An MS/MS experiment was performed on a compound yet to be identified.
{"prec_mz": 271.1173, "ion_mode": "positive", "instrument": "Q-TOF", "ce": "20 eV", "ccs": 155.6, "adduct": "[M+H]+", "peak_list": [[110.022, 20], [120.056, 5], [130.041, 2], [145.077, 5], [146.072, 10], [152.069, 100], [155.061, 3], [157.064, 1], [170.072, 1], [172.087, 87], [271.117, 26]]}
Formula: C12H13F3N4
Smiles: N#Cc1cccnc1NC1CC(NCC(F)(F)F)C1
